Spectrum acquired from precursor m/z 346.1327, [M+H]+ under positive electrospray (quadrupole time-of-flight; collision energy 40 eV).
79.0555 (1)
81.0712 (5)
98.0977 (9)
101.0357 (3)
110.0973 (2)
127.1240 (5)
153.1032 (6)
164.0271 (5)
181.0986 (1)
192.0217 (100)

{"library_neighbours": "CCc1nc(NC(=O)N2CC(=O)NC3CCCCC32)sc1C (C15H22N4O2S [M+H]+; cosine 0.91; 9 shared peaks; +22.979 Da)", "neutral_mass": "345.1244", "formula": "C18H20ClN3O2", "fragments": "192.0217 C10H7ClNO+, 164.0271 C9H7ClN+, 153.1032 C8H13N2O+, 127.1240 C7H15N2+, 98.0977 C6H12N+", "smiles": "Cc1[nH]c2ccc(Cl)cc2c1C(=O)N1CC(=O)NC2CCCCC21"}
